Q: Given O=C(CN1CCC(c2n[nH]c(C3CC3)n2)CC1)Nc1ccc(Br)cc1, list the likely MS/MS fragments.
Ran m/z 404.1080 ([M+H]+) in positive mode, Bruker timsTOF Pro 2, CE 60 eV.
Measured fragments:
162.1033 100 C9H12N3+
96.0812 42 C6H10N+
205.1456 16 C11H17N4+
134.0709 6 C7H8N3+
147.0802 6
148.0869 6 C8H10N3+
94.0655 5 C6H8N+
95.0602 4 C5H7N2+
70.0664 3 C4H8N+
122.0719 2 C6H8N3+
78.0345 2 C5H4N+
CCS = 263.5
